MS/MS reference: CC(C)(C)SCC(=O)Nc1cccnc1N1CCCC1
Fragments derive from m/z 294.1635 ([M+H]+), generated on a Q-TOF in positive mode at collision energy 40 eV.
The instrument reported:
#1 164.1185 -> 100 (C9H14N3+)
#2 162.1030 -> 25 (C9H12N3+)
#3 122.0719 -> 18 (C6H8N3+)
#4 238.1013 -> 12 (C11H16N3OS+)
#5 220.0905 -> 12 (C11H14N3S+)
#6 160.0872 -> 9 (C9H10N3+)
#7 159.0797 -> 9
#8 186.1031 -> 7 (C11H12N3+)
